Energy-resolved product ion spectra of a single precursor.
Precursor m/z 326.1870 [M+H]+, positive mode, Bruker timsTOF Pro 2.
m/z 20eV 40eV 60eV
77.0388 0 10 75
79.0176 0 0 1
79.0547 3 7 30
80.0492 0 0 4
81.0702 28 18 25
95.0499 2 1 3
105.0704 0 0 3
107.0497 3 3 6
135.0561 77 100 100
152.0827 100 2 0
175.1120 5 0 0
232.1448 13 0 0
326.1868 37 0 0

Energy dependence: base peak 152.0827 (C7H10N3O+) at low CE -> 135.0561 (C7H7N2O+) at high CE.
FORMULA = C19H23N3O2
SMILES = C1(Oc2ccccc2)CCC(NC(=O)c2cc(C3CC3)[nH]n2)CC1
